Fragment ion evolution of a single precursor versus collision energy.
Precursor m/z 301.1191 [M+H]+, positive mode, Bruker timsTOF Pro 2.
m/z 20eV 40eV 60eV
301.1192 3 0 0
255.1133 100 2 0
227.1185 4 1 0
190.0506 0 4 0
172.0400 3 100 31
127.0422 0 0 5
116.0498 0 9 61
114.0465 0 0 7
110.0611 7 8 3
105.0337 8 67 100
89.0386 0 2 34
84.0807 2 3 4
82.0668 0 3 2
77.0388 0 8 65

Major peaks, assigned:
255.1133 C15H15N2O2+, 172.0400 C10H6NO2+, 116.0498 C8H6N+, 77.0388 C6H5+
So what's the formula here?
C16H16N2O4
SMILES:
O=C(O)C1CCCCN1C(=O)c1cc(-c2ccccc2)on1
